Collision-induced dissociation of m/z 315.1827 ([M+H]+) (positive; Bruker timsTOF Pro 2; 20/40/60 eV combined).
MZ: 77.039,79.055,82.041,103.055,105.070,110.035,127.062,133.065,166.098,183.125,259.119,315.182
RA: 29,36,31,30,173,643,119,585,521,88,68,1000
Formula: C17H22N4O2
Fragments: 166.098 C8H12N3O+; 133.065 C9H9O+; 110.035 C4H4N3O+
Rdbe: 9
Smiles: CC(C)Cn1cc(NC(=O)NC2CCc3c(O)cccc32)cn1
